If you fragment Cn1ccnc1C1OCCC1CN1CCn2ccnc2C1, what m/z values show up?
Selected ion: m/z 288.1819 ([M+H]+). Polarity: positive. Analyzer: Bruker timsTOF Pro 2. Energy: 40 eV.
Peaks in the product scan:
strong (>30%): 136.0874 [C7H10N3+]
medium (5-30%): 68.0501 [C4H6N+] 95.0606 [C5H7N2+] 109.0762 [C6H9N2+] 123.0793 [C8H11O+] 165.1027 [C9H13N2O+]
weak (<5%): 107.0597 [C6H7N2+] 151.0870 [C8H11N2O+] 167.1192 [C9H15N2O+]
CCS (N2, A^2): 162.7
